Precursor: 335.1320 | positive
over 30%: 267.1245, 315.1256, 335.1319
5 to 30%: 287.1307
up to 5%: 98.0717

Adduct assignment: [M+H]+
Based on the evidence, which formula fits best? C16H16F2N4O2
Fragmentation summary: 315.1256 C16H16FN4O2+; 287.1307 C15H16FN4O+; 267.1245 C15H15N4O+; 98.0717 C4H8N3+
Which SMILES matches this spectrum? n1cnc2n1CCN(C(=O)C1CC1c1ccc(OC(F)F)cc1)C2
Instrument: Bruker timsTOF Pro 2
CE: 20 eV
Collision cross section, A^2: 177.0
